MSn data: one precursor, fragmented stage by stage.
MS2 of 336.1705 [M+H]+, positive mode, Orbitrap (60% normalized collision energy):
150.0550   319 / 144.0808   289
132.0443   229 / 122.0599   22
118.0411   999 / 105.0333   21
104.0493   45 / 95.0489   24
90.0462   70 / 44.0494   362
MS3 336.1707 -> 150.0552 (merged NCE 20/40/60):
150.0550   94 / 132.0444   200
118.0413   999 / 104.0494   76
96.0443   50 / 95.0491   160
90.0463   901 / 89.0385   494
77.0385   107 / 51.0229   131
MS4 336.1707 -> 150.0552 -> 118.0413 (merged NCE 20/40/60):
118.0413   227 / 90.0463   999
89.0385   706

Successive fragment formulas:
C20H22N3O2+ -(C12H14N2)-> C8H8NO2+ -(H2NO)-> C8H6O+
{"formula": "C20H21N3O2", "class": "Organoheterocyclic compounds > Indoles and derivatives > N-alkylindoles", "smiles": "CN1CCc2c(c3ccccc3n2Cc2ccc(C(=O)NO)cc2)C1", "name": "Tubastatin A"}
